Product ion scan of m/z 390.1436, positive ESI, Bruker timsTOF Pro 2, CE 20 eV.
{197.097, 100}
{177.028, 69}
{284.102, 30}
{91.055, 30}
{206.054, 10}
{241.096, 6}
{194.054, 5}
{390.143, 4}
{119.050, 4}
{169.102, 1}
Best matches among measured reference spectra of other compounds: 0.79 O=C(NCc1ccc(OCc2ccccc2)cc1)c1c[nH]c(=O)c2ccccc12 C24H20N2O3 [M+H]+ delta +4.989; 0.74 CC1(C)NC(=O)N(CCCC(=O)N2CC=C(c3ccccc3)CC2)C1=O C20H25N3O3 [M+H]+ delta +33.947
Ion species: [M+H]+
Candidate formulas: C15H24FN5O2S2 (+2.0 ppm), C20H18F3N3O2 (+3.1 ppm), C16H33Cl2NOS2 (-4.5 ppm); 117 CHNOPSFCl formulas within 10 ppm
What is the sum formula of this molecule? C20H18F3N3O2
What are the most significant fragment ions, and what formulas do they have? 284.102 C13H13F3N3O+; 206.054 C7H7F3N3O+; 177.028 C6H4F3N2O+
Structure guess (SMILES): c1c(C(=O)NCc2ccccc2OCc2ccccc2)cnn1CC(F)(F)F
